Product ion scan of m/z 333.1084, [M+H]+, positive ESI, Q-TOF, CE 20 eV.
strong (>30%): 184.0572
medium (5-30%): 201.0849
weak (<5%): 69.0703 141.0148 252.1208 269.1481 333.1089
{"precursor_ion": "C14H19F2N2O3S+", "formula": "C14H18F2N2O3S", "groups": "amide, sulfonamide, benzene ring, aryl fluoride", "smiles": "C1C(C)CC1S(=O)(=O)NCCNC(=O)c1c(F)cccc1F"}
